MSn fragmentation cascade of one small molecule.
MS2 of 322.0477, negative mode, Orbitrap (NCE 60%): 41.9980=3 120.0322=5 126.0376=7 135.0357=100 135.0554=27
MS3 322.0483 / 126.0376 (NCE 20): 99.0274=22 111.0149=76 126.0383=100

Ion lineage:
C14H13FN3OS2-, minus C8H5FN2OS gives C6H8NS-
Adduct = [M-H]-
Formula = C14H14FN3OS2
Smiles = Cc1sc(NC(=S)Nc2ccc(F)cc2)c(C(N)=O)c1C
